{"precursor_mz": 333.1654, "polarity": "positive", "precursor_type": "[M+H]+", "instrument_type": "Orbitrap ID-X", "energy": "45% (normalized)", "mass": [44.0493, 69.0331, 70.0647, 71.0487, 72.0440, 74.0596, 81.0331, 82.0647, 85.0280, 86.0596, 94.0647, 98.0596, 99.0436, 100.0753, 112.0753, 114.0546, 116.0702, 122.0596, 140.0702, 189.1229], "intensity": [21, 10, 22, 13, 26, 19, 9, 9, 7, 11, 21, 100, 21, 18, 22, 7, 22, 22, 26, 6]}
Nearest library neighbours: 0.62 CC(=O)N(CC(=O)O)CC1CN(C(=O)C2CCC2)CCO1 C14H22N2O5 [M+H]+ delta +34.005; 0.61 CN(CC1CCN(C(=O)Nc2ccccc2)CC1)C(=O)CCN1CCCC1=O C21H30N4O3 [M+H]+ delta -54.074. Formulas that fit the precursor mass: C15H23ClF2N4 (+0.6 ppm), C14H24N2O7 (-0.7 ppm), C15H28N2O2S2 (-3.3 ppm), C13H27F3N2S2 (+4.1 ppm), C15H25F5S (-4.8 ppm); 26 CHNOPSFCl formulas within 5 ppm. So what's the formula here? C14H24N2O7. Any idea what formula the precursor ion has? C14H25N2O7+. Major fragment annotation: 140.0702 C7H10NO2+, 98.0596 C5H8NO+, 72.0440 C3H6NO+. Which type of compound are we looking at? Dioxanes / 1,4-dioxanes. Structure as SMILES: CNC1C(O)C(NC)C2OC3(O)C(=O)CC(C)OC3OC2C1O. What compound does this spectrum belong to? Spectinomycin. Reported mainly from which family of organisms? Streptomycetaceae.
